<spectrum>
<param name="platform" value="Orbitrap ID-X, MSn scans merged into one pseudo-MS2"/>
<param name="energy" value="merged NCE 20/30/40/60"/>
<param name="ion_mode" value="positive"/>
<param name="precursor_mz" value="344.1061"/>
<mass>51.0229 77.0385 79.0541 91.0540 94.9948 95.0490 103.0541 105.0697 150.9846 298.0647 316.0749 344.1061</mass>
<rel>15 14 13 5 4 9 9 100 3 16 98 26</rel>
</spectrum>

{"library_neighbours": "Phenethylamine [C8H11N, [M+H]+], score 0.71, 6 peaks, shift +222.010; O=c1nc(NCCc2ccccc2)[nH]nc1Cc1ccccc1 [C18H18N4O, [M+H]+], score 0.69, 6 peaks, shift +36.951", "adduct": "[M+H]+", "candidate_formulas": "C17H17N3O3S (-0.7 ppm), C13H21F3NO2PS (+1.6 ppm), C13H20ClF2NO5 (-2.9 ppm), C10H14FN9O2S (+3.8 ppm); 40 CHNOPSFCl formulas within 5 ppm", "formula": "C17H17N3O3S", "diagnostic_ions": "91.0540 = benzyl/tropylium; 77.0385 = phenyl", "smiles": "CCOC(=O)c1sc(C)c2c(=O)n(CCc3ccccc3)nnc12"}
